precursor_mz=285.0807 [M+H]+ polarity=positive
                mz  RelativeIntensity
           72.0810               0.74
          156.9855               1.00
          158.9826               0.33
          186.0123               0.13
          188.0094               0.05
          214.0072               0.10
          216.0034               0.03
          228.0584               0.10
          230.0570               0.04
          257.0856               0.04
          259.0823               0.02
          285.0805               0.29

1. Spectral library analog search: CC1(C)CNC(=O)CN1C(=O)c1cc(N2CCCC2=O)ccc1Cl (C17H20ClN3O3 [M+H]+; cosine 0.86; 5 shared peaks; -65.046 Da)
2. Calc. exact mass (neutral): 284.0728
3. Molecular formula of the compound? C13H14ClFN2O2
4. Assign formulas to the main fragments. 257.0856 C12H15ClFN2O+, 228.0584 C11H12ClFNO+, 214.0072 C9H6ClFNO2+, 186.0123 C8H6ClFNO+, 156.9855 C7H3ClFO+, 72.0810 C4H10N+
5. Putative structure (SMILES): CC1(C)CNC(=O)CN1C(=O)c1ccc(F)c(Cl)c1
6. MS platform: Bruker timsTOF Pro 2
7. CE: 20 eV
8. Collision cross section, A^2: 163.0
